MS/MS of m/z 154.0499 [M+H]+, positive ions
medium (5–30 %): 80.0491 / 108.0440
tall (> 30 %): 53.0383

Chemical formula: C7H7NO3. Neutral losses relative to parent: CH2O2 (formic acid (or H2O + CO)) to 108.0440. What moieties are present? carboxylic acid; pyridine. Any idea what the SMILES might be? Cc1cc(C(=O)O)[nH]c(=O)c1. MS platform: Orbitrap ID-X. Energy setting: NCE 60.
